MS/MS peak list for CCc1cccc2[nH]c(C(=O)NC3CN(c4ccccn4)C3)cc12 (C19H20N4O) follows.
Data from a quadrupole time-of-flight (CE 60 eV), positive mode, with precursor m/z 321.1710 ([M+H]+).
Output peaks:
ions = {78.035: (77.8, "C5H4N+"), 95.061: (11.7, "C5H7N2+"), 107.061: (92.4, "C6H7N2+"), 115.055: (15.0, "C9H7+"), 116.050: (16.6, "C8H6N+"), 117.070: 100.0, 118.055: (16.0, "C7H6N2+"), 129.058: (12.5, "C9H7N+"), 131.061: (12.2, "C8H7N2+"), 132.068: (21.0, "C8H8N2+"), 133.077: (64.7, "C8H9N2+"), 143.074: (10.6, "C10H9N+"), 144.081: (36.1, "C10H10N+"), 155.061: (10.3, "C10H7N2+"), 171.093: (10.1, "C11H11N2+"), 172.077: (21.5, "C11H10NO+")}
